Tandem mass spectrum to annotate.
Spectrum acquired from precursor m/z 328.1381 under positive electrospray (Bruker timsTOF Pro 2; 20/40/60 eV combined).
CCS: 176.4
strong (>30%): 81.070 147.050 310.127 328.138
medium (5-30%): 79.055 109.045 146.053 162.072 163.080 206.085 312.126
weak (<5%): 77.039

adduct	[M+H]+
neutral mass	327.1304
precursor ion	C16H23FNO3S+
fragments	310.127 C16H21FNO2S+; 206.085 C8H16NO3S+; 162.072 C10H9FN+; 147.050 C6H11O2S+; 146.053 C10H7F+; 109.045 C7H6F+; 81.070 C6H9+; 79.055 C6H7+
neutral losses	H2O (water) to 310.127
diagnostic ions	109.045 = fluorobenzyl, 77.039 = phenyl
formula	C16H22FNO3S
rdbe	6
groups	alcohol, tertiary amine, benzene ring, pyrrolidine, aryl fluoride
smiles	O=S1(=O)CCC(CN2CC(O)CC2c2ccc(F)cc2)CC1
